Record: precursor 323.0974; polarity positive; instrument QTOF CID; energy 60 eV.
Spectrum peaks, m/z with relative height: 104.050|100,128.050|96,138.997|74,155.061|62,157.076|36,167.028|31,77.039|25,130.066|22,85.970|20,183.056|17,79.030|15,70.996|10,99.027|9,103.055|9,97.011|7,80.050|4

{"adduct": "[M+H]+", "formula": "C17H14N4OS", "smiles": "O=C(Nc1nc(C2CC2)cs1)c1cnc(-c2ccccc2)nc1"}
